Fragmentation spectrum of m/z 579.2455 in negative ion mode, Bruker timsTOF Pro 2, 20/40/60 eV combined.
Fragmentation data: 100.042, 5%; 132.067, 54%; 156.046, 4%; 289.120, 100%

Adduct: [2M-H]-
Fragments: 289.120 C15H17N2O4-, 132.067 C5H10NO3-, 100.042 C4H6NO2-
Formula: C15H18N2O4
Smiles: OC(=O)C(CCOC)NC(=O)Cc1c[nH]c2ccccc12
